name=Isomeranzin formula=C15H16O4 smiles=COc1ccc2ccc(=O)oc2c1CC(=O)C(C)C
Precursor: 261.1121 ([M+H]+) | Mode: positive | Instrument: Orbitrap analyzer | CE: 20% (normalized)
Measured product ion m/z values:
[177.0545;25 [C10H9O3+]  187.0390;29 [C11H7O3+]  189.0544;999 [C11H9O3+]  201.0545;26 [C12H9O3+]  243.1015;164 [C15H15O3+]  261.1122;57 [C15H17O4+]]
